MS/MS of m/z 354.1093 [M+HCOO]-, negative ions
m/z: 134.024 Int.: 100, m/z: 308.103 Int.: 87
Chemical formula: C17H15N3O3
Index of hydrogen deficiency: 12
Structural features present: amide, benzene ring
Which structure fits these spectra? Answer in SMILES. O=C(CCn1c(=O)oc2ccccc21)NN=Cc1ccccc1
Instrument: Orbitrap ID-X
CE: 20% (normalized)
